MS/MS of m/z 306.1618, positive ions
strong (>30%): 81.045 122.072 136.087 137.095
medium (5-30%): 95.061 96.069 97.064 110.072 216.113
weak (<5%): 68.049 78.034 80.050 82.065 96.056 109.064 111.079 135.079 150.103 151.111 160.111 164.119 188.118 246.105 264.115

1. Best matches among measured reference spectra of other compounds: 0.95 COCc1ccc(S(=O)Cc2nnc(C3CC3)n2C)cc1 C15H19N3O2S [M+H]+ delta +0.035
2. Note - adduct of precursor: [M+H]+
3. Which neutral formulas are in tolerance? C16H20FN3O2 (+1.9 ppm), C19H19N3O (+5.6 ppm), C9H17F2N9O (+6.9 ppm); 20 CHNOPSFCl formulas within 10 ppm
4. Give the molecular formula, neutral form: C16H20FN3O2
5. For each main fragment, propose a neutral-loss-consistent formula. 264.115 C13H15FN3O2+, 216.113 C12H14N3O+, 137.095 C9H13O+, 136.087 C7H10N3+, 122.072 C6H8N3+, 96.056 C4H6N3+, 81.045 C4H5N2+
6. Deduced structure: CC(C)Oc1cc(F)ccc1OCc1nnc(C2CC2)n1C
7. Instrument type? Bruker timsTOF Pro 2
8. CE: 40 eV
9. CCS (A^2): 172.2
